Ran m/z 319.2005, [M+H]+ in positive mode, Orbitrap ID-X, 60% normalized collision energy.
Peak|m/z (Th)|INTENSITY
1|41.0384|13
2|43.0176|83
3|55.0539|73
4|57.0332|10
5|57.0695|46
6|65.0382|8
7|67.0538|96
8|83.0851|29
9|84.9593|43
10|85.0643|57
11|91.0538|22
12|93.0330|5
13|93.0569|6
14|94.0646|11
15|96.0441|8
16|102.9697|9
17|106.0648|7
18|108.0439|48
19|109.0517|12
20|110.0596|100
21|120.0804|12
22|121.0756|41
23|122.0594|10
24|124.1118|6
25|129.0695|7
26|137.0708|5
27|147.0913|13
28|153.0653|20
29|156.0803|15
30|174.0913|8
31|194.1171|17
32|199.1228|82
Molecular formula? C18H26N2O3. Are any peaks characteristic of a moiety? 57.0695 = butyl cation. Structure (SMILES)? C(=O)(Nc1ccc(OCC2CCCO2)cc1)NC1CCCCC1.
